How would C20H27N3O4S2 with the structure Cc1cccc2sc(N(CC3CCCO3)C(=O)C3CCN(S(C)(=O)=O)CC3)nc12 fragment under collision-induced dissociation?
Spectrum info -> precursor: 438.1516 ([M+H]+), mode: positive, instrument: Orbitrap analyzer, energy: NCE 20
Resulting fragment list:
# big peaks [above 30% of base peak]
162.0584, 249.1056
# mid-size peaks [5-30%]
190.0534, 208.0639, 438.1520
# small peaks [below 5%]
85.0647
